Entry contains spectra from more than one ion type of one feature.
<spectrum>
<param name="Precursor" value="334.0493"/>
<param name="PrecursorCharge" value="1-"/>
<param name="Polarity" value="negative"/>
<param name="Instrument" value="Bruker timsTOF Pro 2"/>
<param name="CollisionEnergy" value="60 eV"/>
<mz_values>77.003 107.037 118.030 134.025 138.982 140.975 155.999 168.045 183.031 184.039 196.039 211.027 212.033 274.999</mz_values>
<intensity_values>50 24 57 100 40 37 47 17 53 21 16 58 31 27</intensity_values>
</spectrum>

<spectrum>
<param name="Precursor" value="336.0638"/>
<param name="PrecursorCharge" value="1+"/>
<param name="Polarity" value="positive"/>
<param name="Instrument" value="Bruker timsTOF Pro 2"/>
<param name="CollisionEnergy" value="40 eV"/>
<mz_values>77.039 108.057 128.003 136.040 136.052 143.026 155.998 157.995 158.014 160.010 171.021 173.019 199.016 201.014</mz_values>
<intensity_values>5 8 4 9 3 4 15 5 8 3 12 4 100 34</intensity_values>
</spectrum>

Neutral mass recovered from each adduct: 335.0566 from 334.0493 as [M-H]-; 335.0565 from 336.0638 as [M+H]+.
Formula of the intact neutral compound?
C16H14ClNO5
Which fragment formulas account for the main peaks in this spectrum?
from the [M+H]+ precursor, 199.016 C9H8ClO3+, 171.021 C8H8ClO2+, 158.014 C7H7ClO2+, 155.998 C7H5ClO2+, 136.040 C7H6NO2+
2D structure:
O=C(Nc1ccc2c(c1)OCO2)c1cc(Cl)c(OC)c(OC)c1
